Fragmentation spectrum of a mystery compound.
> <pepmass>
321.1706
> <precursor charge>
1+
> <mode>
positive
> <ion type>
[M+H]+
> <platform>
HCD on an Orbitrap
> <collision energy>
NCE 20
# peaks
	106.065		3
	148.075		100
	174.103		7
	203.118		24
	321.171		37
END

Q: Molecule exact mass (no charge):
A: 320.1637
Q: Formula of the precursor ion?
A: C19H21N4O+
Q: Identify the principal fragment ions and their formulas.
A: 203.118 C12H15N2O+, 174.103 C10H12N3+, 148.075 C9H10NO+, 106.065 C7H8N+
Q: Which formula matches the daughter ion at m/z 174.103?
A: C10H12N3+
Q: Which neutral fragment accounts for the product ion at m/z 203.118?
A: C7H6N2
Q: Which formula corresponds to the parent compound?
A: C19H20N4O
Q: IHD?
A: 12
Q: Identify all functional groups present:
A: amide; tertiary amine; benzene ring; imidazole
Q: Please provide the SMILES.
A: CC(=O)Nc1ccc(CN2CC(n3cnc4ccccc43)C2)cc1
